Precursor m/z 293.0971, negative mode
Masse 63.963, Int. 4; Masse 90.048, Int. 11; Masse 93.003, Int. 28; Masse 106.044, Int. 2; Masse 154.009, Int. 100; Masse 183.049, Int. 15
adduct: [M-H]-
candidate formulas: C14H18N2O3S (+1.9 ppm), C12H20FO5P (+3.9 ppm), C11H16F2N2O5 (+5.6 ppm), C16H19ClO3 (+7.2 ppm); 37 CHNOPSFCl formulas within 10 ppm
formula: C14H18N2O3S
smiles: CCS(=O)(=O)c1cccc(CC(=O)NC(C)CC#N)c1
instrument: Bruker timsTOF Pro 2
collision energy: 40 eV
ccs: 168.4
